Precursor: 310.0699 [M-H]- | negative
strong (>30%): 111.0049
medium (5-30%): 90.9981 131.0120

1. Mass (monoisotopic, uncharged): 311.0769
2. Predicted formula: C15H12F3NO3
3. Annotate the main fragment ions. 131.0120 C6H2F3-, 111.0049 C6HF2-, 90.9981 C6F-
4. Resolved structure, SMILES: COc1ccc(NC(=O)c2c(F)ccc(F)c2F)cc1CO
5. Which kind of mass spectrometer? Bruker timsTOF Pro 2
6. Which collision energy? 60 eV
7. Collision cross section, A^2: 170.9
